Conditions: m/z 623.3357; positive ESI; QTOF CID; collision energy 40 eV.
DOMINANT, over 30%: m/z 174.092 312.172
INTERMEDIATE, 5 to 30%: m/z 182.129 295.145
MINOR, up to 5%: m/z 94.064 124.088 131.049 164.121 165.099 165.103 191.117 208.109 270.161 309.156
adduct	[2M+H]+
formula	C18H21N3O2
smiles	c1ccc(C2CC(=O)NCCN2Cc2ccn(C)c(=O)c2)cc1
